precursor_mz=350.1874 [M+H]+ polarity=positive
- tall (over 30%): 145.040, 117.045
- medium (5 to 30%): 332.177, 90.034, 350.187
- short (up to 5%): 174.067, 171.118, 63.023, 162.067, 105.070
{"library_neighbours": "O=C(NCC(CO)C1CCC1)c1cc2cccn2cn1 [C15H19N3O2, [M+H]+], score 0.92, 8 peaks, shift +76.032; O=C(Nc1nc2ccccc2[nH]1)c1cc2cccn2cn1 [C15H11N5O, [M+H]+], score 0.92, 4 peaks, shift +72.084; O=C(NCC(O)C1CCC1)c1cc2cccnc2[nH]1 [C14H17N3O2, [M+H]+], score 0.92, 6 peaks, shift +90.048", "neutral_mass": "349.1790", "candidate_formulas": "C18H24FN3O3 (-0.1 ppm), C11H24FN9OS (-2.1 ppm), C21H23N3O2 (+3.1 ppm); 38 CHNOPSFCl formulas within 10 ppm", "formula": "C21H23N3O2", "smiles": "O=C(c1cc2cccn2cn1)N1CCC(Cc2ccccc2CO)CC1", "instrument": "Bruker timsTOF Pro 2", "collision_energy": "20/40/60 eV combined", "ccs": "188.4"}
